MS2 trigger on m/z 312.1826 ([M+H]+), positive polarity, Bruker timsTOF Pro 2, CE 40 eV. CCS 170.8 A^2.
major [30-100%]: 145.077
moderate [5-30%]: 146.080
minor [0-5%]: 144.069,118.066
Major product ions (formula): 145.077 C9H9N2+. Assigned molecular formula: C17H21N5O. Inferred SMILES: COC1CC(c2ncc[nH]2)N(Cc2ccc3c(c2)ncn3C)C1. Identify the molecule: 5-{[(4R)-2-(1H-imidazol-2-yl)-4-methoxypyrrolidin-1-yl]methyl}-1-methyl-1H-1,3-benzodiazole.
